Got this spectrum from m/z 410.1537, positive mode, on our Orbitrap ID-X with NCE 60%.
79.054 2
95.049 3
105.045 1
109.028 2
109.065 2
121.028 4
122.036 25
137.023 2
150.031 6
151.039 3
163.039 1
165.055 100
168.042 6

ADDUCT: [M+H]+
NEUTRAL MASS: 409.1460
FORMULA: C22H23N3O3S
FRAGMENTS: 165.055 C9H9O3+; 150.031 C8H6O3+; 122.036 C7H6O2+; 121.028 C7H5O2+; 95.049 C6H7O+
SMILES: COc1cccc(C(=O)Nc2c3c(nn2-c2cc(C)cc(C)c2)CSC3)c1OC
